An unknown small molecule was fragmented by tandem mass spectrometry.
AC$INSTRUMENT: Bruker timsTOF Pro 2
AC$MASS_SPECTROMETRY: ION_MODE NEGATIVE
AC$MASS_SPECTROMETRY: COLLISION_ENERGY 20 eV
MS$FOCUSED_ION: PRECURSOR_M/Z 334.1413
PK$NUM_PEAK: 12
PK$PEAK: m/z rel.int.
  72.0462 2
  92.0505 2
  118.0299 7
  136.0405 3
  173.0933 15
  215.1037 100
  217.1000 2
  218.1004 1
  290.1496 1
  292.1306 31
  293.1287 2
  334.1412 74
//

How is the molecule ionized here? [M-H]-. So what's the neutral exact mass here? 335.1481. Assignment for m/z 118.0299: C7H4NO-. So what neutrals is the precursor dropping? C2H2O (ketene) to 292.1306. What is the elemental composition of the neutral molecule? C16H21N3O5. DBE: 8. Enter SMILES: N1(C(=O)Cc2cccnc2)CCOC(CN(CC(=O)O)C(C)=O)C1.
